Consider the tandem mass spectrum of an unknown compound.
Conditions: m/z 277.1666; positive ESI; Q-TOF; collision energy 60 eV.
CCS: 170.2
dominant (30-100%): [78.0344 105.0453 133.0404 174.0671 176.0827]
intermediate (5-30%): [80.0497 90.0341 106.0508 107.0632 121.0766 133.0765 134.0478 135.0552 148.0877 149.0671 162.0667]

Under [M+H]+, neutral M equals 277.1666 - 1.0073 = 276.1593 Da.
At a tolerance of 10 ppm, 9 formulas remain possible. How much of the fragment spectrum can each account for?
C14H20N4O2 +2.5 ppm, 91%
C12H25N2O3P -3.5 ppm, 37%
C9H21ClN8 +5.6 ppm, 56%
C14H20N4O2 is favoured by the fragmentation data (+2.5 ppm; RDBE 7).
Product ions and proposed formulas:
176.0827 C9H10N3O+, loss of C5H11NO
174.0671 C9H8N3O+, loss of C5H13NO
148.0877 C8H10N3+, loss of C6H11NO2
134.0478 C7H6N2O+, loss of C7H15N2O
133.0404 C7H5N2O+, loss of C7H16N2O
105.0453 C6H5N2+, loss of C8H16N2O2
90.0341 C6H4N+, loss of C8H17N3O2
Assign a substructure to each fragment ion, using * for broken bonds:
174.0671 *c1ccc(NC(=O)C2(N)CC2)c(*)n1
134.0478 *C(=O)Nc1ccc(*)nc1C
133.0404 *C(=O)Nc1ccc(*)nc1C
105.0453 *Nc1ccc(*)nc1C
Formula C14H20N4O2 - structure Cc1nc(N2CCOCC2)ccc1NC(=O)C1(N)CC1.
